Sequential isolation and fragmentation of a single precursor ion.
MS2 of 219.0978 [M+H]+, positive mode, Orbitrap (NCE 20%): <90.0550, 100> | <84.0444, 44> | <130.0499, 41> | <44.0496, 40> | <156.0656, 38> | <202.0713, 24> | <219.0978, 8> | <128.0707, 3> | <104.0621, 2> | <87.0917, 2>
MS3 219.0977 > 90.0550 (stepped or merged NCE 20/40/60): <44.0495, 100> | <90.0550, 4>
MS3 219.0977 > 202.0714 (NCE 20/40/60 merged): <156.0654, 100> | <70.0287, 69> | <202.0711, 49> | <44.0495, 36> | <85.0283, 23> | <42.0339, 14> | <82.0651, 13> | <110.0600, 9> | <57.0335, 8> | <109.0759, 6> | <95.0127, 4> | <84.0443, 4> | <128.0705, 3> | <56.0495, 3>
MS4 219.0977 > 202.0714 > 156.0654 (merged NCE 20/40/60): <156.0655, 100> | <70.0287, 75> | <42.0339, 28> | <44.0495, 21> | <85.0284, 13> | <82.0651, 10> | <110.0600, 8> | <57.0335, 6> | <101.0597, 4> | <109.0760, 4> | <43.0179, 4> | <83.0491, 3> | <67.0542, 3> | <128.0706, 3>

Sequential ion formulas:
C8H15N2O5+ -(C5H7NO3)-> C3H8NO2+
C8H15N2O5+ -(H3N)-> C8H12NO5+ -(CH2O2)-> C7H10NO3+
{"formula": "C8H14N2O5", "smiles": "CC(NC(=O)CCC(N)C(=O)O)C(=O)O", "name": "Gamma-Glutamylalanine"}
